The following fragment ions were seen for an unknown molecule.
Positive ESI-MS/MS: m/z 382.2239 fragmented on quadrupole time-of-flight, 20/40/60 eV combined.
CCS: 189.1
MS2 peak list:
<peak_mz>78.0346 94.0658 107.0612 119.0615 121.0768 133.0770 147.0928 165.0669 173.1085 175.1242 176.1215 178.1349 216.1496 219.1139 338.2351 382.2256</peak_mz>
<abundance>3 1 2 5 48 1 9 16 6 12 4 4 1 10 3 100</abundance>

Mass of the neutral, [M+H]+ basis: 382.2239 - 1.0073 = 381.2166 Da
Of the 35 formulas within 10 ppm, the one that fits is C21H27N5O2 (+0.4 ppm, RDBE 11).
Fragment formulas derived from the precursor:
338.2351 C20H28N5+, loss of carbon dioxide (CO2)
219.1139 C12H15N2O2+, loss of C9H13N3
178.1349 C10H16N3+, loss of C11H12N2O2
175.1242 C11H15N2+, loss of C10H13N3O2
173.1085 C11H13N2+, loss of C10H15N3O2
165.0669 C8H9N2O2+, loss of C13H19N3
147.0928 C9H11N2+, loss of C12H17N3O2
121.0768 C7H9N2+, loss of C14H19N3O2
119.0615 C7H7N2+, loss of C14H21N3O2
Best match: 6-(3-{[4-(pyridin-2-yl)piperazin-1-yl]methyl}piperidin-1-yl)pyridine-2-carboxylic acid (C21H27N5O2), SMILES O=C(O)c1cccc(N2CCCC(CN3CCN(c4ccccn4)CC3)C2)n1
